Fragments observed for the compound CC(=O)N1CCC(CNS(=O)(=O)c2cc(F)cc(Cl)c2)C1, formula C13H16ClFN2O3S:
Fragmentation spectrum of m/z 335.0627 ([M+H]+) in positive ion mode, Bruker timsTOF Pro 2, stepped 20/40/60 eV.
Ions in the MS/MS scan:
68.050 (4, C4H6N+), 82.065 (6, C5H8N+), 83.073 (2, C5H9N+), 84.081 (17, C5H10N+), 128.991 (11), 192.952 (5, C6H3ClFO2S+), 293.052 (77, C11H15ClFN2O2S+), 335.063 (100, C13H17ClFN2O3S+)
Ion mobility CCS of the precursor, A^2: 172.2
